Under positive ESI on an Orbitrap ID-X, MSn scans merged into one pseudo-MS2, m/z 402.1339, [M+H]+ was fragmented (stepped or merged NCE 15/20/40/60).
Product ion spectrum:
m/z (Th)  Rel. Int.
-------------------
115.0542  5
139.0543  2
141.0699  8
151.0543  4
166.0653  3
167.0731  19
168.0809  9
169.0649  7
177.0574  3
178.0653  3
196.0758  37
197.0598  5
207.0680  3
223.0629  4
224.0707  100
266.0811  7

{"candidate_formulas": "C24H19NO5 (+0.7 ppm), C12H26Cl2N7O2P (+0.9 ppm), C16H23F4NO4S (-4.4 ppm), C11H24ClN7O5S (+4.5 ppm), C17H16FN7O4 (+4.6 ppm); 72 CHNOPSFCl formulas within 5 ppm", "formula": "C24H19NO5", "smiles": "c1cc(C2(c3ccc(OC(C)=O)cc3)C(=O)Nc3ccccc32)ccc1OC(C)=O", "name": "Oxyphenisatin acetate"}
